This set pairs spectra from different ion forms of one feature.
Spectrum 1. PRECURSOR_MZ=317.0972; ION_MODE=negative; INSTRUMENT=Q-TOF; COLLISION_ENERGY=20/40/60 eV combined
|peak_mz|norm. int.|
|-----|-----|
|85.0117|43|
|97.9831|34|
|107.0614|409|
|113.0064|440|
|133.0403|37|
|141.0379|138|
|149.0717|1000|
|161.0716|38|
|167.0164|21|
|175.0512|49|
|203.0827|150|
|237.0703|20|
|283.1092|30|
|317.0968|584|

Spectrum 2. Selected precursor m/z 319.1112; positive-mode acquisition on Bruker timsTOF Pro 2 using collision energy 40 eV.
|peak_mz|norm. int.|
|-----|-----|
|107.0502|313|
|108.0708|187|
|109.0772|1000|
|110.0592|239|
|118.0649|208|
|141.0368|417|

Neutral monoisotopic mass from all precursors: 318.1045 from 317.0972 as [M-H]-; 318.1039 from 319.1112 as [M+H]+.
formula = C16H18N2O3S
fragments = from the [M-H]- precursor, 203.0827 C11H11N2O2-, 149.0717 C8H9N2O-, 141.0379 C7H9OS-, 113.0064 C5H5OS-, 107.0614 C6H7N2-
smiles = CC(=O)Nc1cccc(NC(=O)C(C)Sc2ccoc2C)c1
